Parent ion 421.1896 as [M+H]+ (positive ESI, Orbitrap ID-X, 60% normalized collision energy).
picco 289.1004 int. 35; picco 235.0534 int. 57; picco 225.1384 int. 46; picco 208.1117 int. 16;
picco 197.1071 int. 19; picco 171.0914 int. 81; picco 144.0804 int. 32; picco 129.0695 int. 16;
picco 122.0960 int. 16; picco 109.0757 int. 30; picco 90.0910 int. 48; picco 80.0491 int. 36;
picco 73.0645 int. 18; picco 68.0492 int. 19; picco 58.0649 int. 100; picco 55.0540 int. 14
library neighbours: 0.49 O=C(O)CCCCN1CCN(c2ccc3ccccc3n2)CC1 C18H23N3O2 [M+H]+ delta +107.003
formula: C20H28N4O4S
fragments: 235.0534 C11H11N2O2S+, 171.0914 C11H11N2+, 58.0649 C3H8N+
rdbe: 9
smiles: COCCCNC(=O)NC1CCN(C2=NS(=O)(=O)C(c3ccccc3)=C2C)CC1
name: 1-(3-METHOXYPROPYL)-3-[1-(4-METHYL-1,1-DIOXIDO-5-PHENYL-3-ISOTHIAZOLYL)-4-PIPERIDINYL]UREA
